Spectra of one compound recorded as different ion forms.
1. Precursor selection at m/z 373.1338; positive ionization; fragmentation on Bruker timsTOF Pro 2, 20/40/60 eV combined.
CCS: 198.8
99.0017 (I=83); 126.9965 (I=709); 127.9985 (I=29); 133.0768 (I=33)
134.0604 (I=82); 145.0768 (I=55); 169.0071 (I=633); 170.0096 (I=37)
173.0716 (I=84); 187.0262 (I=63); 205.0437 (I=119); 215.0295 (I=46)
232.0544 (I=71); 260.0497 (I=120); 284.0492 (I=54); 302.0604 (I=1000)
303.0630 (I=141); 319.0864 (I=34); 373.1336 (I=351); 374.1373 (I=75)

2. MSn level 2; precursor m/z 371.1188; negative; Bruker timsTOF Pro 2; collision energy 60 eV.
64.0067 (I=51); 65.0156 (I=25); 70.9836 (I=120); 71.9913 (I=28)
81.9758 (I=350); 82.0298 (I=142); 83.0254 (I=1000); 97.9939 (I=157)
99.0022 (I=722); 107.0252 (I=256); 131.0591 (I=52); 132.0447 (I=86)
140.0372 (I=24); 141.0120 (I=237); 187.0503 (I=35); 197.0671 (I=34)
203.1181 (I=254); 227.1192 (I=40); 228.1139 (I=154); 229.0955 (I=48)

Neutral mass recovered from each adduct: 372.1265 from 373.1338 as [M+H]+; 372.1261 from 371.1188 as [M-H]-.
- Determine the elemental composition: C18H20N4O3S
- Label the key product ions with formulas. from the [M-H]- precursor, 203.1181 C12H15N2O-, 141.0120 C5H5N2OS-, 99.0022 C3H3N2S-, 82.0298 C4H4NO-, 81.9758 C3NS-
- Structure, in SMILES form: CC(=O)Nc1nc(C(=O)Nc2cc(C(=O)NCC3CC3)ccc2C)cs1
